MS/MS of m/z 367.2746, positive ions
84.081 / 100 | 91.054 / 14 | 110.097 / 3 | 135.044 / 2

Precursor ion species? [M+H]+
State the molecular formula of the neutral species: C24H34N2O
Peak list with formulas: 110.097 C7H12N+, 91.054 C7H7+, 84.081 C5H10N+
Informative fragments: 91.054 = benzyl/tropylium
Compound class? Benzenoids > Benzene and substituted derivatives > Phenylmethylamines
Give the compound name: bepridil
Output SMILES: CC(C)COCC(CN(Cc1ccccc1)c1ccccc1)N1CCCC1
Which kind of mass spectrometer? Orbitrap ID-X
CE: NCE 60%
